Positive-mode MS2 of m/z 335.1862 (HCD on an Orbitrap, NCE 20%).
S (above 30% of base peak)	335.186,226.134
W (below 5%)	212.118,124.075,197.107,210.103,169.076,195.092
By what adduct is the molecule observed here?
[M+H]+
Possible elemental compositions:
C20H22N4O (-1.3 ppm), C19H26O5 (+2.7 ppm), C14H27ClF4N2 (-2.9 ppm), C17H28F2O2S (+3.3 ppm); 15 CHNOPSFCl formulas within 5 ppm
What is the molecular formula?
C20H22N4O
Formula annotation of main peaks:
226.134 C14H16N3+, 212.118 C13H14N3+
Putative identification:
2-{1-[(5-cyclopropyl-1,2-oxazol-3-yl)methyl]piperidin-4-yl}-1,8-naphthyridine
Annotated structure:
c1cnc2nc(C3CCN(Cc4cc(C5CC5)on4)CC3)ccc2c1
